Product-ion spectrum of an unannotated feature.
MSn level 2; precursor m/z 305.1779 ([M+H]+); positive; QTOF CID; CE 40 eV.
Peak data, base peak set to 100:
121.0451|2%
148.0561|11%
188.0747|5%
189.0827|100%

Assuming [M+H]+, what neutral mass results? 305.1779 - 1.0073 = 304.1706 Da.
Q: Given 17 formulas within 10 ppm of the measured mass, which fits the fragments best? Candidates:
C16H21FN4O +2.2 ppm, 100%
C9H18F2N10 +7.3 ppm, 90%
C11H24N6O2S +8.1 ppm, 89%
The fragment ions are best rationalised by C16H21FN4O (delta +2.2 ppm, RDBE 8).
Fragment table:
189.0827 C11H10FN2+, loss of C5H12N2O
188.0747 C11H9FN2+, loss of C5H13N2O
Each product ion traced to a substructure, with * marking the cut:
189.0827 *C(c1cccc(F)c1)c1nccn1C
188.0747 *C(c1cccc(F)c1)c1nccn1C
Result: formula C16H21FN4O, SMILES CC(C)CNC(=O)NC(c1cccc(F)c1)c1nccn1C
